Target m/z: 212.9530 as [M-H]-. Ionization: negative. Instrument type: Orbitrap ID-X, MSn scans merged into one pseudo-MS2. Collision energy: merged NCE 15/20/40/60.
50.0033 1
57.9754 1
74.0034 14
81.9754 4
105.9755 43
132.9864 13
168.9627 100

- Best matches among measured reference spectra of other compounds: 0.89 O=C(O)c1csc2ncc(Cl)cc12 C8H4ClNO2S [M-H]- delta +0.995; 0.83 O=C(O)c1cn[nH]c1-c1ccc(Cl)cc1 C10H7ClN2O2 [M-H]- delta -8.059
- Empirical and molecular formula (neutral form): C7H3ClN2O2S
- Characteristic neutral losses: CO2 (carbon dioxide) to 168.9627
- SMILES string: O=C(O)c1cc2c(Cl)ncnc2s1
- Identity: 4-CHLOROTHIENO[2,3-D]PYRIMIDINE-6-CARBOXYLIC ACID
